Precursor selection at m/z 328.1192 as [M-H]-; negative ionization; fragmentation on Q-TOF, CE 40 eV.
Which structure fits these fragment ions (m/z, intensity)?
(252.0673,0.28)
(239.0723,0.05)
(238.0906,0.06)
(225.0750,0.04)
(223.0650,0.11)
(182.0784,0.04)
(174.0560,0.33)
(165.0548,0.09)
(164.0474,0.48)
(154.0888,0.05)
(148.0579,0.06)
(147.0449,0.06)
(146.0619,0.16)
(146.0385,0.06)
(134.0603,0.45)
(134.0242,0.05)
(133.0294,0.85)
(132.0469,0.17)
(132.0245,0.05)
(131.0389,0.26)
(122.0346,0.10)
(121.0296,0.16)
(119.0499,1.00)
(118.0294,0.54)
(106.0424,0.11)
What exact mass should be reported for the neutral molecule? 329.1263. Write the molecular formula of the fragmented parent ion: C18H18NO5-. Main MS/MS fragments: 164.0474 C9H8O3-; 134.0603 C8H8NO-; 133.0294 C8H5O2-; 119.0499 C8H7O-; 118.0294 C7H4NO-. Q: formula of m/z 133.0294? C8H5O2-. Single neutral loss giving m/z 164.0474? C9H10NO2. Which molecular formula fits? C18H19NO5. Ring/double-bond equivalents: 10. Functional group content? ester, phenol, methoxy, tertiary amine, benzene ring. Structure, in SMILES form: COC(=O)C(c1cccc(O)c1)N(C)Cc1cccc2c1OCO2.
